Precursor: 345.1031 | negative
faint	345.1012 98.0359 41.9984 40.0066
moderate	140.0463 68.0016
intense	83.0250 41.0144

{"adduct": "[M-H]-", "candidate_formulas": "C16H18N4O3S (+1.2 ppm), C13H22ClF3N2OS (+3.0 ppm), C19H14F4N2 (+3.1 ppm), C11H18F4N4O2S (+5.0 ppm); 44 CHNOPSFCl formulas within 5 ppm", "formula": "C16H18N4O3S", "smiles": "CC(=O)NC1=NN(C(C)=O)C2(S1)C(=O)N(C)c1c(C)cc(C)cc12", "name": "N-(4-acetyl-1',5',7'-trimethyl-2'-oxospiro[1,3,4-thiadiazole-5,3'-indole]-2-yl)acetamide", "instrument": "Orbitrap ID-X, MSn scans merged into one pseudo-MS2", "collision_energy": "merged NCE 20/30/40/60"}
